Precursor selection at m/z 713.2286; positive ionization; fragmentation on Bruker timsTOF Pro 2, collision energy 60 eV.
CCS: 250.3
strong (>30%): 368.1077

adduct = [2M+Na]+
neutral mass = 345.1188
formula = C16H18F3NO4
rdbe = 7
